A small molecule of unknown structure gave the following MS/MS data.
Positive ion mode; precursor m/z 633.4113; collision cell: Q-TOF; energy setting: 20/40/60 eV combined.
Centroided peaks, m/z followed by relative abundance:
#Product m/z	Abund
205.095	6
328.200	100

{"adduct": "[2M+Na]+", "neutral_mass": "305.2103", "precursor_ion": "C34H54N6NaO4+", "fragments": "328.200 C17H27N3NaO2+, 205.095 C9H14N2NaO2+", "formula": "C17H27N3O2", "rdbe": "6", "groups": "amide, urea, pyrrolidine", "smiles": "O=C(CCNC(=O)N1CC2CC=CCC2C1)NC1CCCC1"}
